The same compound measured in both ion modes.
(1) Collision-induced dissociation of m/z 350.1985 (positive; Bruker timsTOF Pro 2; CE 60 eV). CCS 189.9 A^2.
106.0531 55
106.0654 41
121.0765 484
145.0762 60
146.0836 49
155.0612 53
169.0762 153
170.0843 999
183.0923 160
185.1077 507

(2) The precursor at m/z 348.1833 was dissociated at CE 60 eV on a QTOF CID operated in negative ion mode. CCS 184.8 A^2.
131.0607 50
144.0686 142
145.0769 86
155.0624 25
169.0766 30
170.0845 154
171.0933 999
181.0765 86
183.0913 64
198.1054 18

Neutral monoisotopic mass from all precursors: 349.1912 from 350.1985 as [M+H]+, 349.1906 from 348.1833 as [M-H]-.
{"formula": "C20H23N5O", "fragments": "from the [M-H]- precursor, 181.0765 C12H9N2-, 171.0933 C11H11N2-, 170.0845 C11H10N2-, 145.0769 C9H9N2-, 144.0686 C9H8N2-", "smiles": "C1(c2nc3cc(C)ccc3[nH]2)CCCN1C(=O)c1cc(N(C)C)ccn1", "name": "N,N-dimethyl-2-[2-(5-methyl-1H-1,3-benzodiazol-2-yl)pyrrolidine-1-carbonyl]pyridin-4-amine"}
